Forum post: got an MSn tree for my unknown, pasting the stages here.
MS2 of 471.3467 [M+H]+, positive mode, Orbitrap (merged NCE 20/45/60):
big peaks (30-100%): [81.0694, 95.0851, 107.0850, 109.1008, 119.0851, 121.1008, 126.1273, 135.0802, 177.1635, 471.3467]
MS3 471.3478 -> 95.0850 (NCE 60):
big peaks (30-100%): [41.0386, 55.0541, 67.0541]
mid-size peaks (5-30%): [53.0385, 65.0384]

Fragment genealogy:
C30H47O4+ -(C23H36O4)-> C7H11+
Formula	C30H46O4
Smiles	C12(C)CCC3(C)CCC(C)(C(=O)O)CC3C1=CC(=O)C1C3(C)CCC(O)C(C)(C)C3CCC12C
